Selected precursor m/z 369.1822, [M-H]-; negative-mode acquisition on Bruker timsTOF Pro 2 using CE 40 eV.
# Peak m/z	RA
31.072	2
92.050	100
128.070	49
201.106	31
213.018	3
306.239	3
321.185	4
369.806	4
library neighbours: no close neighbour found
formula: C21H26N2O4
smiles: O=C(CC1=CCCCC1)Nc1ccc(C(=O)N2CCC(C(=O)O)CC2)cc1
